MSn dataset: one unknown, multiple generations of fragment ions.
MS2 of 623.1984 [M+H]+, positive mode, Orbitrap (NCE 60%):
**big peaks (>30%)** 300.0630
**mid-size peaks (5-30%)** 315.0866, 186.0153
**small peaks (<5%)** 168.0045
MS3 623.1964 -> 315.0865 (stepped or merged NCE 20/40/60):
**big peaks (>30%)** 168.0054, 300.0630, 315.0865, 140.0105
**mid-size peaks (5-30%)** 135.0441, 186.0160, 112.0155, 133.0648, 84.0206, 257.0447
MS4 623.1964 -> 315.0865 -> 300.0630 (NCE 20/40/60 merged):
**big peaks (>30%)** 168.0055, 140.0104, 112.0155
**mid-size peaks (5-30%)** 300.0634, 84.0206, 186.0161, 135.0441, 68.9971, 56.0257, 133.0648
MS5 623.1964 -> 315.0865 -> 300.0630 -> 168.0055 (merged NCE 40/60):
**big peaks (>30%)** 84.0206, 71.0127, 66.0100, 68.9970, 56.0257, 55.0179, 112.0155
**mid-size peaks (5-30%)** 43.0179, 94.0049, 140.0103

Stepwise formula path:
C29H35O15+ -(C12H20O9)-> C17H15O6+ -(CH3)-> C16H12O6+ -(C9H8O)-> C7H4O5+
{"formula": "C29H34O15", "np_class": "Shikimates and Phenylpropanoids / Flavonoids", "smiles": "COc1ccc(-c2cc(=O)c3c(O)c(OC)c(OC4OC(COC5OC(C)C(O)C(O)C5O)C(O)C(O)C4O)cc3o2)cc1", "name": "Pectolinarin"}
